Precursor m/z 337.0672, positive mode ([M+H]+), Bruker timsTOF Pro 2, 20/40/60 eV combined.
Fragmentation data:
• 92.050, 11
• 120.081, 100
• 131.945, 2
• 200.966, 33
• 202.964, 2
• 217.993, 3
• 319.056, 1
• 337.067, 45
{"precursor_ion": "C14H18BrN4O+", "formula": "C14H17BrN4O", "rdbe": "8", "groups": "amide; pyridine; pyrazole; aryl bromide", "smiles": "Cc1cccnc1CCNC(=O)c1nn(C)c(C)c1Br"}
